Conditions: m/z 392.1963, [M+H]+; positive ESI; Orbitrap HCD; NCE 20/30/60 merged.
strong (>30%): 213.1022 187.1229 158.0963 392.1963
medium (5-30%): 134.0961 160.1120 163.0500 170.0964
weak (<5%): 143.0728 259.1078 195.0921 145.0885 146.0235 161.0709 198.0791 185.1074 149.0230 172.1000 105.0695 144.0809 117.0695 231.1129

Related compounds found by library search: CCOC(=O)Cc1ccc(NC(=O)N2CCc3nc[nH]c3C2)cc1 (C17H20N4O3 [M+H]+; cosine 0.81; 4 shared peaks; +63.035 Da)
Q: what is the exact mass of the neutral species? 391.1896
Candidate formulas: C20H29ClF3NO (+0.1 ppm), C13H31F2N5O2S2 (+0.8 ppm), C23H25N3O3 (-1.5 ppm), C12H30FN5O6S (-2.7 ppm), C16H30FN5OS2 (+3.7 ppm); 37 CHNOPSFCl formulas within 5 ppm
Molecular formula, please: C23H25N3O3
Groups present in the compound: ester; urea; benzene ring; indole
Assigned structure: O=C(Cc1ccc(NC(=O)N2CCc3cn(C)c4cccc(c34)C2)cc1)OCC
Proper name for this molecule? ETHYL 2-(4-{[(1-METHYL-1,3,4,6-TETRAHYDRO-5H-AZEPINO[5,4,3-CD]INDOL-5-YL)CARBONYL]AMINO}PHENYL)ACETATE
